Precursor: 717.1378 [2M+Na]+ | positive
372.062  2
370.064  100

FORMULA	C16H14FN3O3S
INSTRUMENT	Bruker timsTOF Pro 2
COLLISION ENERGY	20 eV
CCS	248.7
